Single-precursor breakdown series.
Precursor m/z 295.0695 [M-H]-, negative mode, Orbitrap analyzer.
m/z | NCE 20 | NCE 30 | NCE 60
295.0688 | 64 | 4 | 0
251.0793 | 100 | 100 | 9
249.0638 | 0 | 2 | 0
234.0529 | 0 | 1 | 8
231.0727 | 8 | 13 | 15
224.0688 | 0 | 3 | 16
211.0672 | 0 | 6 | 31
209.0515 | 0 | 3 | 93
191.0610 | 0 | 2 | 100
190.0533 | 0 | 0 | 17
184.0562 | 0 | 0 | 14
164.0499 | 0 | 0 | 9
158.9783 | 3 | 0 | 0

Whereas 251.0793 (C13H10F3N2-) is the most intense fragment under gentle conditions, 191.0610 (C13H7N2-) prevails under harsh ones.
Formula	C14H11F3N2O2
Name	Flunixin
Smiles	Cc1c(Nc2ncccc2C(=O)O)cccc1C(F)(F)F
